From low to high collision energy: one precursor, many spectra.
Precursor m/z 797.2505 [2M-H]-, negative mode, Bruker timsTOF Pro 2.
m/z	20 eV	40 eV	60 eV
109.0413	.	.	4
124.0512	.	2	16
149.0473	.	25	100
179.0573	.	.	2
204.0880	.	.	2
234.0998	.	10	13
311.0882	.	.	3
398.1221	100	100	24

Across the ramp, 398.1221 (C17H16N7O5-) is the base peak at the low end and 149.0473 (C6H5N4O-) at the high end.
fragments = 398.1221 C17H16N7O5-, 234.0998 C10H12N5O2-, 149.0473 C6H5N4O-, 124.0512 C5H6N3O-
formula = C17H17N7O5
smiles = Cn1cc(-c2nc(C3COCCN3C(=O)Nc3cccc([N+](=O)[O-])c3)no2)cn1
